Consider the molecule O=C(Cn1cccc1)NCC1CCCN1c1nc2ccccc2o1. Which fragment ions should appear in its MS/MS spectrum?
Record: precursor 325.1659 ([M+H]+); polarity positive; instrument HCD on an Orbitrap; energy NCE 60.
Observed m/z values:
53.038 3 C4H5+
67.054 21 C5H7+
80.049 81 C5H6N+
82.065 3 C5H8N+
84.081 3 C5H10N+
108.044 8 C6H6NO+
135.055 10 C7H7N2O+
137.071 4 C7H9N2O+
147.055 100 C8H7N2O+
173.071 21 C10H9N2O+
201.102 32 C12H13N2O+
218.129 5 C12H16N3O+
